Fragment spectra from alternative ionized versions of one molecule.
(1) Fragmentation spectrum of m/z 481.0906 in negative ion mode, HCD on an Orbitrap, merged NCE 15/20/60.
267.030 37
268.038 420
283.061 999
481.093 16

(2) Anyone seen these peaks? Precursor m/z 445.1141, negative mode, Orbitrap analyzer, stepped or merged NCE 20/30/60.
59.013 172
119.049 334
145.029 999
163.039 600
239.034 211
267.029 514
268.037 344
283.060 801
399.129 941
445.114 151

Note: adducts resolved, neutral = 446.1212 from 481.0906 as [M+Cl]-, 446.1214 from 445.1141 as [M-H]-.
formula: C22H22O10
fragments: from the [M-H]- precursor, 283.060 C16H11O5-; 268.037 C15H8O5-; 267.029 C15H7O5-; 163.039 C9H7O3-; 145.029 C9H5O2-
class: Flavonoids
smiles: COc1c(OC2OC(CO)C(O)C(O)C2O)cc2oc(-c3ccccc3)cc(=O)c2c1O
name: Oroxylin 7-O-glucoside
